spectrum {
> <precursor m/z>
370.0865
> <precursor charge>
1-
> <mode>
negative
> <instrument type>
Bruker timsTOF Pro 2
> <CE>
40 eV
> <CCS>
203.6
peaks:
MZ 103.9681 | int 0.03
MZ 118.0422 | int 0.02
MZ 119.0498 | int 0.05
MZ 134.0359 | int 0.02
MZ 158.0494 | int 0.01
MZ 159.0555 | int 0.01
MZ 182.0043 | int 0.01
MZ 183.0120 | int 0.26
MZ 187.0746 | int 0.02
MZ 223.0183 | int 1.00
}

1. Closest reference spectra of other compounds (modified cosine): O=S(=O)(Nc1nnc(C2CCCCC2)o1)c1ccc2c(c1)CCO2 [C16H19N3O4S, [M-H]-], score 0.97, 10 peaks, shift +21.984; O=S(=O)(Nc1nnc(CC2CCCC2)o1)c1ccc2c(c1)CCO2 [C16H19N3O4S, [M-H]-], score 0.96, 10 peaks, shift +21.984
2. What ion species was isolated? [M-H]-
3. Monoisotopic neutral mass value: 371.0940
4. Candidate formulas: C21H14ClN5 (0.0 ppm), C17H19ClFNO5 (+0.5 ppm), C18H17N3O4S (-0.5 ppm), C15H21ClF3NO2S (+1.1 ppm); 125 CHNOPSFCl formulas within 10 ppm
5. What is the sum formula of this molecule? C18H17N3O4S
6. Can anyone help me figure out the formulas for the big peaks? 223.0183 C9H7N2O3S-; 183.0120 C8H7O3S-; 119.0498 C8H7O-
7. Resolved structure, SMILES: Cc1ccc(-c2nnc(NS(=O)(=O)c3ccc4c(c3)CCO4)o2)c(C)c1
8. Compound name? N-[5-(2,4-dimethylphenyl)-1,3,4-oxadiazol-2-yl]-2,3-dihydro-1-benzofuran-5-sulfonamide
